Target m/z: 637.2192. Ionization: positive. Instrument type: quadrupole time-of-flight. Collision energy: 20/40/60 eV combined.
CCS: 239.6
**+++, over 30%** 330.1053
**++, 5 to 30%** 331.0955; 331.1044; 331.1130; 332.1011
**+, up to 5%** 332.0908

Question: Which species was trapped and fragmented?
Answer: [2M+Na]+
Question: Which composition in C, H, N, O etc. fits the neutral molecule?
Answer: C15H18FN3OS
